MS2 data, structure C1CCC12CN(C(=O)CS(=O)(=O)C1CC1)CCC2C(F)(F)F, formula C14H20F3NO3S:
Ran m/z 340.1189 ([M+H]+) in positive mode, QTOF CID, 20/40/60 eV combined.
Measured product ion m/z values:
- [340.120,100.0] = C14H21F3NO3S+
- [154.103,88.3] = C9H13FN+
- [194.116,11.5] = C9H15F3N+
- [135.042,8.3] = C6H6F3+
- [115.036,6.0] = C6H5F2+
- [207.087,4.5]
- [113.064,4.2]
- [109.045,4.0] = C7H6F+
Collision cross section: 169.4
